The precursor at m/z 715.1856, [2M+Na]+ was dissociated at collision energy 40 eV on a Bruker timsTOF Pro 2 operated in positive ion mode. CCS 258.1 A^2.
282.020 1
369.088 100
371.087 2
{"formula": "C17H18N2O4S", "name": "N-[3-(morpholine-4-carbonyl)-4H,5H,6H-cyclopenta[b]thiophen-2-yl]furan-2-carboxamide", "smiles": "O=C(Nc1sc2c(c1C(=O)N1CCOCC1)CCC2)c1ccco1"}
